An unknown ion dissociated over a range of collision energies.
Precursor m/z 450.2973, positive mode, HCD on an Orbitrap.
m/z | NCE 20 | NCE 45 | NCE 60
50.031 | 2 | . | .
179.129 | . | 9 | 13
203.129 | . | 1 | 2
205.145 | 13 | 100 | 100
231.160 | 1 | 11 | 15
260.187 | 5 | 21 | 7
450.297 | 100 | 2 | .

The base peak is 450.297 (C25H36N7O+) when the collision energy is low and 205.145 (C11H17N4+) when it is high.
Adduct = [M+H]+
Fragments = 260.187 C14H22N5+, 231.160 C13H19N4+, 205.145 C11H17N4+, 179.129 C9H15N4+
Formula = C25H35N7O
Smiles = c1(C)cc(N2CCCC2)nc(N2CCN(CC(=O)N3CCN(c4ccccc4)CC3)CC2)n1
Name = 2-{4-[4-methyl-6-(pyrrolidin-1-yl)pyrimidin-2-yl]piperazin-1-yl}-1-(4-phenylpiperazin-1-yl)ethan-1-one
